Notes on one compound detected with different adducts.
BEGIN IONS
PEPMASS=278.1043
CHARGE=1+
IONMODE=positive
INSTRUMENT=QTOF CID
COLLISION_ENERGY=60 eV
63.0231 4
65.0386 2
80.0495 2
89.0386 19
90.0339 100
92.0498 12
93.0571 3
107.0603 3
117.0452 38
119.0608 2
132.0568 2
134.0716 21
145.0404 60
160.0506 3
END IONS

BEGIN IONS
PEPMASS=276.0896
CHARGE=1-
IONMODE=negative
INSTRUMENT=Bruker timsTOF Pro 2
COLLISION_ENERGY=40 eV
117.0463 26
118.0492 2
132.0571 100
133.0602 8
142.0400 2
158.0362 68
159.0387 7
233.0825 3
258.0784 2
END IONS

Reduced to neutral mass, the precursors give 277.0970 from 278.1043 as [M+H]+, 277.0969 from 276.0896 as [M-H]-.
Formula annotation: C15H11N5O. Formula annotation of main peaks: from the [M-H]- precursor, 158.0362 C8H4N3O-; 132.0571 C7H6N3-; 117.0463 C7H5N2-. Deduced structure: O=C(Nc1nc2ccccc2[nH]1)c1n[nH]c2ccccc12. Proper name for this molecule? N-(1H-1,3-benzodiazol-2-yl)-1H-indazole-3-carboxamide.
